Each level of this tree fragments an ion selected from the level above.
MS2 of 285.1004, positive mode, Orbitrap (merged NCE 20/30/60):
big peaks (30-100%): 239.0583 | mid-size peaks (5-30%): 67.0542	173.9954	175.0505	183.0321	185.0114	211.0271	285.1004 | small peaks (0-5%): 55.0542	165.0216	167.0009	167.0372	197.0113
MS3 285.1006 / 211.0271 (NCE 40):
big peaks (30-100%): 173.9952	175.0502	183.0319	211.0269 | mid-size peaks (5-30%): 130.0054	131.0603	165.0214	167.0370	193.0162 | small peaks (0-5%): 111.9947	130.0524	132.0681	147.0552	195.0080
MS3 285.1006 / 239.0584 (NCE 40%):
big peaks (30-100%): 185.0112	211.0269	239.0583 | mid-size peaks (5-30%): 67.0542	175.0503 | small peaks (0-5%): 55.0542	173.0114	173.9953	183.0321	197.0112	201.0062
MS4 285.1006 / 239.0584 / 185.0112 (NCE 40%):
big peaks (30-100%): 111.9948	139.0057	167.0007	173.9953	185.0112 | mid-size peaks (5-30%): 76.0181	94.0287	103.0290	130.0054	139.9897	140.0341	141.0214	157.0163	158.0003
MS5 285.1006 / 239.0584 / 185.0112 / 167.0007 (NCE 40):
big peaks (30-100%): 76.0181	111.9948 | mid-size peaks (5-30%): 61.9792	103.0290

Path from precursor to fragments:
C13H18ClN2O3+, minus C4H10O gives C9H8ClN2O2+
C13H18ClN2O3+, minus C2H6O gives C11H12ClN2O2+, minus C4H6 gives C7H6ClN2O2+, minus H2O gives C7H4ClN2O+
1. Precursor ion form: [M+H]+
2. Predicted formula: C13H17ClN2O3
3. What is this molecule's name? 5-chloro-6-(3-ethoxypiperidin-1-yl)pyridine-3-carboxylic acid
4. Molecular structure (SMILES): C1C(OCC)CCCN1c1ncc(C(=O)O)cc1Cl
